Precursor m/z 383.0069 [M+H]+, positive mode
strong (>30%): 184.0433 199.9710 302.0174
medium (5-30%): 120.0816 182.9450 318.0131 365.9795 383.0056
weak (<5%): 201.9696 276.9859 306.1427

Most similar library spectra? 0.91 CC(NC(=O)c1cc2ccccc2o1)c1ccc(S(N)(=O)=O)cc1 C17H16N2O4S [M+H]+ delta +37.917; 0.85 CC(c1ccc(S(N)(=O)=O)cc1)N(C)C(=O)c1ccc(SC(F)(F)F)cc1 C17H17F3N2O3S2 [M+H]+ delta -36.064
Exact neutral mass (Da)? 381.9987
Based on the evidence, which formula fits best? C15H15BrN2O3S
Ring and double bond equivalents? 9
2D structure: CC(NC(=O)c1cccc(Br)c1)c1ccc(S(N)(=O)=O)cc1
MS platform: Bruker timsTOF Pro 2
Which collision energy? 20 eV
Collision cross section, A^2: 188.2
